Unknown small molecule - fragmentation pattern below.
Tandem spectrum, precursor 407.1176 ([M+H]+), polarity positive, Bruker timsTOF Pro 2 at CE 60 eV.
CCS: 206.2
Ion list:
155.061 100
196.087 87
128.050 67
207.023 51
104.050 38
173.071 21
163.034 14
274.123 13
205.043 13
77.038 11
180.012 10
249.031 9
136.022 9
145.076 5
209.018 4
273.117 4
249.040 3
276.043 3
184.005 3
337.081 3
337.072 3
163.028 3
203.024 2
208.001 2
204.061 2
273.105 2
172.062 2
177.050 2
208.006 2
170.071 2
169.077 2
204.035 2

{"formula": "C21H18N4O3S", "groups": "ester, benzene ring, thiophene, pyrimidine", "smiles": "CCOC(=O)c1sc2nc(C)nc(Oc3cnc(-c4ccccc4)nc3)c2c1C", "name": "ethyl 2,5-dimethyl-4-[(2-phenylpyrimidin-5-yl)oxy]thieno[2,3-d]pyrimidine-6-carboxylate"}
